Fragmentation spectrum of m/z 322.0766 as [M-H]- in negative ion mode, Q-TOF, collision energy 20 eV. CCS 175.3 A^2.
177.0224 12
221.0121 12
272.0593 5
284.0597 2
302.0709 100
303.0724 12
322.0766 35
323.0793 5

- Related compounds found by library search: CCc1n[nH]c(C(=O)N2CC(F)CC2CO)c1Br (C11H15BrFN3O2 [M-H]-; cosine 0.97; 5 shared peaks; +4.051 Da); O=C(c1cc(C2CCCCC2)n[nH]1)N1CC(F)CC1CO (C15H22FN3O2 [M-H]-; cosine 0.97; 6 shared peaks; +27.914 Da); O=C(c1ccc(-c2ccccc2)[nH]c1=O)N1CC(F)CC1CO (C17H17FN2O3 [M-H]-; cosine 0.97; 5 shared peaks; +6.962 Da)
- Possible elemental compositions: C15H15ClFN3O2 (+0.6 ppm), C16H19ClNO2P (-1.0 ppm), C9H16F3NO8 (+3.3 ppm), C11H8F3N9 (-5.0 ppm), C7H16ClF2N5O5 (+9.5 ppm); 64 CHNOPSFCl formulas within 10 ppm
- What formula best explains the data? C15H15ClFN3O2
- NEUTRAL_LOSSES: FH (hydrogen fluoride) to 302.0709
- Which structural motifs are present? amide; alcohol; benzene ring; pyrrolidine; pyrazole; aryl chloride
- Proposed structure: O=C(c1cc(-c2ccccc2Cl)[nH]n1)N1CC(F)CC1CO
- Give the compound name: [(2S,4S)-1-[5-(2-chlorophenyl)-1H-pyrazole-3-carbonyl]-4-fluoropyrrolidin-2-yl]methanol
